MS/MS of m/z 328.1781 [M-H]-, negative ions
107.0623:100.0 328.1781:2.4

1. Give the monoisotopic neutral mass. 329.1852
2. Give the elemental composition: C17H23N5O2
3. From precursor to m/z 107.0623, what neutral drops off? C11H15N3O2
4. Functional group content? urea, pyridine, pyrazole
5. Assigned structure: CCn1cc(C2OCCCC2NC(=O)Nc2ccc(C)nc2)cn1
6. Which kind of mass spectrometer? Bruker timsTOF Pro 2
7. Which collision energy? 20/40/60 eV combined
8. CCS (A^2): 184.0
